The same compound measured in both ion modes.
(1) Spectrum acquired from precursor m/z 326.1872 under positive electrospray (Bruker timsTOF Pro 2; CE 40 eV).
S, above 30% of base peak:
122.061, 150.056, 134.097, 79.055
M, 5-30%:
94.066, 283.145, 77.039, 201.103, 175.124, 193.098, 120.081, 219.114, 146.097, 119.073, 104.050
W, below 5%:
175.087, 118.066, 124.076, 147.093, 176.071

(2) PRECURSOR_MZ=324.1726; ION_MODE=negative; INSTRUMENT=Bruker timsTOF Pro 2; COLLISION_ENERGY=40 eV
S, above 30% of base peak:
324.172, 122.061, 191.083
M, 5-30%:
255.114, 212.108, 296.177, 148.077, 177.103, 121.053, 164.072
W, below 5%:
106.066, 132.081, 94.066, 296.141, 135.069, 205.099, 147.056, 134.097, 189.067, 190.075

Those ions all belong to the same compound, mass 325.1799 from 326.1872 as [M+H]+; 325.1799 from 324.1726 as [M-H]-.
{"formula": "C19H23N3O2", "fragments": "from the [M-H]- precursor, 296.177 C18H22N3O-, 191.083 C10H11N2O2-, 177.103 C10H13N2O-, 122.061 C7H8NO-, 121.053 C7H7NO-", "smiles": "CCc1cc(C(=O)N2CCN(c3cccc(C)c3)CC2)cc(=O)[nH]1"}
